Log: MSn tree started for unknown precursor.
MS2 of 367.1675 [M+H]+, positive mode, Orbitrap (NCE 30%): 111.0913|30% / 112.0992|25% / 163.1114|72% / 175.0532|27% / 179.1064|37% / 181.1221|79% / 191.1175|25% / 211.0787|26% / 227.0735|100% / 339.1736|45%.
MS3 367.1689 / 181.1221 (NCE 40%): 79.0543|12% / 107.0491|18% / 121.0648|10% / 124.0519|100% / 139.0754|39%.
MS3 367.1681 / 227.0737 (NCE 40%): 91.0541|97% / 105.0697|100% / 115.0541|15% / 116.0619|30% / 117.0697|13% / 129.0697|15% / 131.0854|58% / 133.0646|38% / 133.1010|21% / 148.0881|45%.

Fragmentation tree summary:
C18H27N2O4S+, minus C7H12N2O gives C11H15O3S+
FORMULA: C18H26N2O4S
SMILES: COc1cc(C)c(S(=O)(=O)N2CCN(C3CC3)C(=O)C2)cc1C(C)C
